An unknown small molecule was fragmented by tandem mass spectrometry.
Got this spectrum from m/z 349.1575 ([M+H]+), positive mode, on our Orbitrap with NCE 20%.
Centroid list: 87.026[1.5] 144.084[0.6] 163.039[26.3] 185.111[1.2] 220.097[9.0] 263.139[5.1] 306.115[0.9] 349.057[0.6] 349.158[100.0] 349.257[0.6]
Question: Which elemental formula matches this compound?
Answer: C18H24N2O3S
Question: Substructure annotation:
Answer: amide, tertiary amine, thioether, benzene ring
Question: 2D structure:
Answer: C1COc2c(cccc2C(=O)N2CCCN(C3CCSC3)CC2)O1
